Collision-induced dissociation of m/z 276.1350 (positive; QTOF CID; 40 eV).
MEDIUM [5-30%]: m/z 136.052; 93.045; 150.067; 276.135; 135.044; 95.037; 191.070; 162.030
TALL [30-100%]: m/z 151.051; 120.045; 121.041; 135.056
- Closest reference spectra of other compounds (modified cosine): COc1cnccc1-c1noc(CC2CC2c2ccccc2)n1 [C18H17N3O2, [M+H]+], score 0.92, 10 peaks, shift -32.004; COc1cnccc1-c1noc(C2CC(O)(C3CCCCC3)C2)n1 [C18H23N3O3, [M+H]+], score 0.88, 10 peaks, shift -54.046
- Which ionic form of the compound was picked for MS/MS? [M+H]+
- From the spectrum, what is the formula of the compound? C14H17N3O3
- Assign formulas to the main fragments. 151.051 C7H7N2O2+, 150.067 C7H8N3O+, 136.052 C6H6N3O+, 135.056 C7H7N2O+, 121.041 C6H5N2O+, 120.045 C7H6NO+, 95.037 C5H5NO+, 93.045 C5H5N2+
- Structure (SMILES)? COCC1(Cc2nc(-c3ccncc3OC)no2)CC1
